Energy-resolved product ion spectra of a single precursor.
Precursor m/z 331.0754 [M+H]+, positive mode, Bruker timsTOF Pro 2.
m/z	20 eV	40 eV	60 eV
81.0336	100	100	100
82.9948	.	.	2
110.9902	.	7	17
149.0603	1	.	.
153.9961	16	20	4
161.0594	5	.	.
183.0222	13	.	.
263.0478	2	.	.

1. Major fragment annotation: 183.0222 C7H7N2O2S+, 153.9961 C6H4NO2S+, 110.9902 C5H3OS+, 81.0336 C5H5O+
2. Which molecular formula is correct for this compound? C16H14N2O4S
3. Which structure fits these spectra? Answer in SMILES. c1cc(C(=O)N(Cc2ccco2)Cc2ccco2)sc1C(N)=O
